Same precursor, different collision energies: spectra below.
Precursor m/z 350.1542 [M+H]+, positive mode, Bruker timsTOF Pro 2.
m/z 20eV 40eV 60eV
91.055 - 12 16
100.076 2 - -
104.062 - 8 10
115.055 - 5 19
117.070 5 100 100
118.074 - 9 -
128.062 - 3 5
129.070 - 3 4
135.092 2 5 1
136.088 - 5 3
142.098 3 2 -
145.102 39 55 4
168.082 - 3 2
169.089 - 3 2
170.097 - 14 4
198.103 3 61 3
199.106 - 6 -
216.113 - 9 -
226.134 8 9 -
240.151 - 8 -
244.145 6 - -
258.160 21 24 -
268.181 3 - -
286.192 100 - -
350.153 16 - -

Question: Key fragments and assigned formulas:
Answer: 145.102 C11H13+, 117.070 C9H9+, 115.055 C9H7+, 104.062 C8H8+, 91.055 C7H7+
Question: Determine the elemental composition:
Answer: C17H23N3O3S
Question: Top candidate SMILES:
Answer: CCCn1c(CO)nnc1S(=O)(=O)Cc1ccc(C2CCC2)cc1
Question: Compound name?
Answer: {5-[(4-cyclobutylphenyl)methanesulfonyl]-4-propyl-4H-1,2,4-triazol-3-yl}methanol
